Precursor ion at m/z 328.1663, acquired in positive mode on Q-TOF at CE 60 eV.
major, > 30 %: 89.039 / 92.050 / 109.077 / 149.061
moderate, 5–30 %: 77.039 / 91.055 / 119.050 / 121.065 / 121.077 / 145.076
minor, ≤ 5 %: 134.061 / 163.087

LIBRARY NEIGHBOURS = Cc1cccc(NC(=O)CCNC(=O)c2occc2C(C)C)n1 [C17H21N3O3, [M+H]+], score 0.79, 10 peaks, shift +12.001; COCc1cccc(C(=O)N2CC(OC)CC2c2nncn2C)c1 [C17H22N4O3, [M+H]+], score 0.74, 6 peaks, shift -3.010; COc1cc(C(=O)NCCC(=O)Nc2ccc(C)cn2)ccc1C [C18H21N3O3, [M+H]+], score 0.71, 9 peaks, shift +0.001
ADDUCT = [M+H]+
FORMULA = C18H21N3O3
FRAGMENTS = 149.061 C9H9O2+; 145.076 C9H9N2+; 121.065 C8H9O+; 119.050 C8H7O+; 109.077 C6H9N2+; 92.050 C6H6N+; 91.055 C7H7+; 89.039 C7H5+
SMILES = COCc1cccc(C(=O)NCCC(=O)Nc2ccc(C)cn2)c1
